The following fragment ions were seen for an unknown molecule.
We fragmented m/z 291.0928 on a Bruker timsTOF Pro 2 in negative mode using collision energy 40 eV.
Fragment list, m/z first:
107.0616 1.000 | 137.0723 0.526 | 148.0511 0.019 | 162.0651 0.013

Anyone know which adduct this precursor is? [M-H]-
Neutral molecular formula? C13H16N4O2S
What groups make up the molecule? amide; pyrazole; thiazole
What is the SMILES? C(NC(=O)c1c[nH]nc1C1CCOC1)c1scnc1C
Record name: N-[(4-methyl-1,3-thiazol-5-yl)methyl]-3-(oxolan-3-yl)-1H-pyrazole-4-carboxamide
